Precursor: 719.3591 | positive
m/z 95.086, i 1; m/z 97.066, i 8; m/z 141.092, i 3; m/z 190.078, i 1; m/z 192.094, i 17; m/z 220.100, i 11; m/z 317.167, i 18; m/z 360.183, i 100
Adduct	[2M+H]+
Neutral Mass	359.1758
Formula	C18H22FN5O2
Fragments	360.183 C18H23FN5O2+, 141.092 C8H13O2+, 97.066 C6H9O+
Groups	amide, benzene ring, aryl fluoride
Name	N-[5-(5-cyclopropyl-1H-1,2,3,4-tetrazol-1-yl)-2-fluorophenyl]-3-(oxan-3-yl)propanamide
Smiles	O=C(CCC1CCCOC1)Nc1cc(-n2nnnc2C2CC2)ccc1F
Instrument	Bruker timsTOF Pro 2
Collision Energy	20/40/60 eV combined
Ccs	258.1
